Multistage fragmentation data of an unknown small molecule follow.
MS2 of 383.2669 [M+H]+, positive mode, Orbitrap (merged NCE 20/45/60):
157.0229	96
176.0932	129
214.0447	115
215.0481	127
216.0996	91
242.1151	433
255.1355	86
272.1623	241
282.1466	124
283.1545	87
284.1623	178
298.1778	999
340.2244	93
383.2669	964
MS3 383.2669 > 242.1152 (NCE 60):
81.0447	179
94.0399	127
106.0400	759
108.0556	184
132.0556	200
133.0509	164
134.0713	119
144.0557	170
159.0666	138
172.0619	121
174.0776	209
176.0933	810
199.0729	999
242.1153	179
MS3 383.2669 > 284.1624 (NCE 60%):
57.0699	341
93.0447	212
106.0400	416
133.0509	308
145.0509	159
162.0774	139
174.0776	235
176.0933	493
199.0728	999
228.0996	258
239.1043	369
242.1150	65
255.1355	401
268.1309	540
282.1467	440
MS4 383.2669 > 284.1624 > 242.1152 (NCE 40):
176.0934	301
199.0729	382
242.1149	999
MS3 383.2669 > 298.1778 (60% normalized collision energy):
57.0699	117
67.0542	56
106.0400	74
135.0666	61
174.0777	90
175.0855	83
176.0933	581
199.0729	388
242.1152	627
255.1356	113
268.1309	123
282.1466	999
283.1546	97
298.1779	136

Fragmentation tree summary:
C20H31N8+ -(C9H19N)-> C11H12N7+
C20H31N8+ -(C6H13N)-> C14H18N7+ -(C3H6)-> C11H12N7+
C20H31N8+ -(C5H11N)-> C15H20N7+
{"formula": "C20H30N8", "smiles": "CC(C)C1CN(c2nc(Nc3cc(C(C)(C)C)[nH]n3)c3cc[nH]c3n2)CCN1", "name": "spastazoline"}
